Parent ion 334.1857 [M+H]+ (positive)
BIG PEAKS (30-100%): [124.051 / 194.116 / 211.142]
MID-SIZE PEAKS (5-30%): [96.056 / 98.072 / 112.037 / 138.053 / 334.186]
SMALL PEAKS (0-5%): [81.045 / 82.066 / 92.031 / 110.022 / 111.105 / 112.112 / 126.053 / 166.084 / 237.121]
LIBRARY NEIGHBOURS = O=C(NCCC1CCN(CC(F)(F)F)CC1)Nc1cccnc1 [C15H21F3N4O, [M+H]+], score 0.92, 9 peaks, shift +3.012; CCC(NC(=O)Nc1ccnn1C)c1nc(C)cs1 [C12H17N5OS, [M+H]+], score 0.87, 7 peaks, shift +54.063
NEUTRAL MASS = 333.1776
CANDIDATE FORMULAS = C14H22F3N5O (+2.3 ppm), C12H27N7S2 (+4.5 ppm), C11H23N7O5 (+7.1 ppm), C14H28ClN5S (+9.1 ppm); 24 CHNOPSFCl formulas within 10 ppm
FORMULA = C14H22F3N5O
GROUPS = tertiary amine, urea, piperidine, pyrazole, trifluoromethyl
SMILES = Cn1ccc(NC(=O)NCCC2CCN(CC(F)(F)F)CC2)n1
INSTRUMENT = Bruker timsTOF Pro 2
COLLISION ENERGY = 20/40/60 eV combined
CCS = 173.0
